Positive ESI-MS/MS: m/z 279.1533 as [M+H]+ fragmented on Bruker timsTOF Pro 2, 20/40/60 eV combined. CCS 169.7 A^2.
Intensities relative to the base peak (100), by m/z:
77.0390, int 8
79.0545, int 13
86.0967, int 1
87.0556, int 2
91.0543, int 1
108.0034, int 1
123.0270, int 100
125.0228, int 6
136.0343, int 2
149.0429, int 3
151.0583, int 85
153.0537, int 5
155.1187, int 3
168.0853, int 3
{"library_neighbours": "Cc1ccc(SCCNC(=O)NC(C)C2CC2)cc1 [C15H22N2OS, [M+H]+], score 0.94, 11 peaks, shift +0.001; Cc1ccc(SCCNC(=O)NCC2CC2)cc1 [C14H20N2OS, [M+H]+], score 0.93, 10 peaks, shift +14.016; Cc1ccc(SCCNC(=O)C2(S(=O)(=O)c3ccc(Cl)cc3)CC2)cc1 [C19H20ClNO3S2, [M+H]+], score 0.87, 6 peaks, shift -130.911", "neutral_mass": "278.1453", "formula": "C15H22N2OS", "precursor_ion": "C15H23N2OS+", "diagnostic_ions": "77.0390 = phenyl", "smiles": "c1cc(SCCNC(=O)NC2CCCC2)ccc1C"}
